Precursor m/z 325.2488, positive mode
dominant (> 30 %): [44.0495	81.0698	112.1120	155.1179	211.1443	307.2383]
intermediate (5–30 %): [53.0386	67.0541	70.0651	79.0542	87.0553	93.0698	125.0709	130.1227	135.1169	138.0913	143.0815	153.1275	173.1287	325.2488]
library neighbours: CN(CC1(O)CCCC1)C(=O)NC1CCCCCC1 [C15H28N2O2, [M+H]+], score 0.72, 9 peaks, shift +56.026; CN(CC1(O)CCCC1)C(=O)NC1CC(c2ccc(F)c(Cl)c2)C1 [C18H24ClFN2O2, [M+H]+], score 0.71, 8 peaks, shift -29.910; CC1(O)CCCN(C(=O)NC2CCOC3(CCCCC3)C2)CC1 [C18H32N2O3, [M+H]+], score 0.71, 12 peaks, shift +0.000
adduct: [M+H]+
formula: C18H32N2O3
fragments: 307.2383 C18H31N2O2+; 211.1443 C11H19N2O2+; 155.1179 C8H15N2O+; 112.1120 C7H14N+; 81.0698 C6H9+
smiles: CN(CC1(O)CCCC1)C(=O)NC1CCOC2(CCCCC2)C1
instrument: Orbitrap ID-X, MSn scans merged into one pseudo-MS2
collision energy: NCE 20/30/40/60 merged
